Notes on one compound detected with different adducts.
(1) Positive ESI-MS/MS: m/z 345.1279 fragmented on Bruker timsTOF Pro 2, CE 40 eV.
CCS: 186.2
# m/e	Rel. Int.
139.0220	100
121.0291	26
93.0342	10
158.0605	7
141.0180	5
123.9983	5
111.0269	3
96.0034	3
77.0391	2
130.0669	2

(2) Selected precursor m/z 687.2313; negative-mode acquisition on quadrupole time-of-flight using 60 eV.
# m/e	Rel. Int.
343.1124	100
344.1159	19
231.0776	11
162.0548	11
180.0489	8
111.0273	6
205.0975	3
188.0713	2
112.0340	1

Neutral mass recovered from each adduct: 344.1206 from 345.1279 as [M+H]+; 344.1193 from 687.2313 as [2M-H]-.
1. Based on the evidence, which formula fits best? C18H20N2O3S
2. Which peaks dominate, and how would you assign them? from the [M+H]+ precursor, 158.0605 C10H8NO+, 139.0220 C7H7OS+, 123.9983 C6H4OS+, 121.0291 C7H5O2+, 93.0342 C6H5O+
3. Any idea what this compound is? 3-[4-(5-ethylthiophene-2-carbonyl)piperazine-1-carbonyl]phenol
4. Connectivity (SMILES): CCc1ccc(C(=O)N2CCN(C(=O)c3cccc(O)c3)CC2)s1
